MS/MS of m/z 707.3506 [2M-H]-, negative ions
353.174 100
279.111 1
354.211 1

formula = C18H22N6O2
fragments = 353.174 C18H21N6O2-
instrument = Bruker timsTOF Pro 2
collision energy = 40 eV
ccs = 262.5
